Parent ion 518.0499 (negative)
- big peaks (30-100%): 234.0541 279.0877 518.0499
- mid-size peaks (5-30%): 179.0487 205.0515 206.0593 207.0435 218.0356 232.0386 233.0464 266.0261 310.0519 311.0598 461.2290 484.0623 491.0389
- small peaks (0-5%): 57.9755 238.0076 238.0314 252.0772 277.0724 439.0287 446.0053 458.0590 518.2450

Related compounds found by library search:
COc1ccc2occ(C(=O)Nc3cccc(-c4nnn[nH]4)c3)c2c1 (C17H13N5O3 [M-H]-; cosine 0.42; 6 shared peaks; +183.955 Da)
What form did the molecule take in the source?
[M-H]-
Possible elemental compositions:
C18H21Cl2FN7O2PS (-0.8 ppm), C15H21ClF6N3O4PS (-2.2 ppm), C25H18ClN5O2S2 (-3.6 ppm); 284 CHNOPSFCl formulas within 5 ppm
Formula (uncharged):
C25H18ClN5O2S2
Losses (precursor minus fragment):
CHN (hydrogen cyanide) to 491.0389
Give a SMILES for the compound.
N#Cc1c(N)nc(SCc2csc(-c3ccc(Cl)cc3)n2)c(C#N)c1-c1ccc(OCCO)cc1
Library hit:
Capadenoson
Which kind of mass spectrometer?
Orbitrap ID-X, MSn scans merged into one pseudo-MS2
CE:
NCE 20/30/40/60 merged
